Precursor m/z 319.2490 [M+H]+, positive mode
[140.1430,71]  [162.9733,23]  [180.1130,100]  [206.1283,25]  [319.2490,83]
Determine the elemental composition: C18H30N4O
Interpreted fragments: 206.1283 C11H16N3O+; 180.1130 C9H14N3O+; 140.1430 C9H18N+
Which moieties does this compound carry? urea, piperidine, pyrazole
Structural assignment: CC1CCN(C(=O)Nc2cc(C(C)(C)C)nn2C)CC12CCC2
Which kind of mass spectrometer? Orbitrap ID-X
Which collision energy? 20% (normalized)
